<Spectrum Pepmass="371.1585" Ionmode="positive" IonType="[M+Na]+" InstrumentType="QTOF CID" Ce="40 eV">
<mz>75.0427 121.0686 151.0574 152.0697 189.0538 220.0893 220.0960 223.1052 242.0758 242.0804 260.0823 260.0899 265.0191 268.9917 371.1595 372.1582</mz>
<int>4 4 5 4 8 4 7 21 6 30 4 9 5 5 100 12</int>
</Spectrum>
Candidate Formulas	C13H27F3N2O3S (-0.5 ppm), C18H24N2O5 (+2.2 ppm), C13H25ClN6O3 (+4.6 ppm), C12H25N6O4P (+5.1 ppm), C8H23ClF2N10O (-5.8 ppm); 54 CHNOPSFCl formulas within 10 ppm
Formula	C18H24N2O5
Smiles	COc1ccccc1CC(=O)N(C)CC(=O)N1CCC(C(=O)O)CC1
Name	1-{2-[2-(2-methoxyphenyl)-N-methylacetamido]acetyl}piperidine-4-carboxylic acid
